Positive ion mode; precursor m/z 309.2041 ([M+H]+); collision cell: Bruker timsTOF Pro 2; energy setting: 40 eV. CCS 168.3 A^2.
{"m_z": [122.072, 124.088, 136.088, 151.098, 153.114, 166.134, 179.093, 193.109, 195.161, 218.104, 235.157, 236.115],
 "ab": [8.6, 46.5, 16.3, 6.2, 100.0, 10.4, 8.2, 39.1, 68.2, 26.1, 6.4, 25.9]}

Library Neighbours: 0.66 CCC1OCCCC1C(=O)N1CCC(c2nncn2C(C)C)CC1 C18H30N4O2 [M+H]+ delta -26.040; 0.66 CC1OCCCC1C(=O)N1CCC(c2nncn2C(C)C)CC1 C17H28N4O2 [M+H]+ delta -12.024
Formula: C14H24N6O2
Fragments: 218.104 C10H12N5O+, 195.161 C10H19N4+, 193.109 C9H13N4O+, 153.114 C7H13N4+, 124.088 C6H10N3+
Groups: amide, urea, piperidine
Smiles: C1C(c2nncn2C(C)C)CCCN1C(=O)CNC(=O)NC
Name: 3-methyl-1-(2-oxo-2-{3-[4-(propan-2-yl)-4H-1,2,4-triazol-3-yl]piperidin-1-yl}ethyl)urea
